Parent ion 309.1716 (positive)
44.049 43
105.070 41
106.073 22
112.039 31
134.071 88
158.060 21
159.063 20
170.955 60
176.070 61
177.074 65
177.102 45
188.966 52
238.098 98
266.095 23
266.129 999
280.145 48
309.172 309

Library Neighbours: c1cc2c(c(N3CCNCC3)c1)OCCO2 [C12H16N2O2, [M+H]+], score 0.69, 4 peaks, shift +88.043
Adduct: [M+H]+
Formula: C18H20N4O
Fragments: 280.145 C17H18N3O+; 266.129 C16H16N3O+; 238.098 C14H12N3O+; 105.070 C8H9+; 44.049 C2H6N+
Rdbe: 11
Smiles: CCOc1ccccc1-c1c(C#N)c(N)nc2c1CN(C)CC2
Instrument: Orbitrap ID-X
Collision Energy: NCE 30
